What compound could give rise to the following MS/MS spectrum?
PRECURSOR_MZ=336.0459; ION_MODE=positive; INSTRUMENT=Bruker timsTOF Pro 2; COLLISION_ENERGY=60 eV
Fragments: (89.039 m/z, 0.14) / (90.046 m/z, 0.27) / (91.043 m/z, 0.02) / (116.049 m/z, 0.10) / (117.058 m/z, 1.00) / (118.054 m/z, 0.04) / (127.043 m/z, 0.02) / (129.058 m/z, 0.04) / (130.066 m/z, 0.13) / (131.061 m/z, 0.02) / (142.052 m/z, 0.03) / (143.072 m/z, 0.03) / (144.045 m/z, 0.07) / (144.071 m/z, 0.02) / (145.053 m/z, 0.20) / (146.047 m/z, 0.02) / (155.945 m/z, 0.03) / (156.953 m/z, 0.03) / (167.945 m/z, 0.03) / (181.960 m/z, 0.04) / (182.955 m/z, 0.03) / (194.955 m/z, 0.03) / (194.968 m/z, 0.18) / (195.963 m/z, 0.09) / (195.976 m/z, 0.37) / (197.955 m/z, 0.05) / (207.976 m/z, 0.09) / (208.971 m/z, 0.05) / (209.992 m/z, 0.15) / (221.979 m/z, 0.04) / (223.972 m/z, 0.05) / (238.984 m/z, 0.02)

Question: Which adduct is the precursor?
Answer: [M+H]+
Question: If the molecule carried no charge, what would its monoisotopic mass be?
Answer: 335.0382
Question: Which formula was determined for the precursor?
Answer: C13H15BrN5O+
Question: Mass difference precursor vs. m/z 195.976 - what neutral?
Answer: C5H8N4O
Question: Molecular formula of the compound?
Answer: C13H14BrN5O
Question: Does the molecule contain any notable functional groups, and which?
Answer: amide, pyridine, aryl bromide
Question: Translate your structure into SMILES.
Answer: O=C(NCCn1ccnn1)c1cc(Br)cnc1C1CC1
